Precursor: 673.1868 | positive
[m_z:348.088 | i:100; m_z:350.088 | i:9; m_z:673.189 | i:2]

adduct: [2M+Na]+
neutral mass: 325.0984
formula: C15H19NO5S
fragments: 348.088 C15H19NNaO5S+
instrument: Bruker timsTOF Pro 2
collision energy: 20 eV
ccs: 254.0
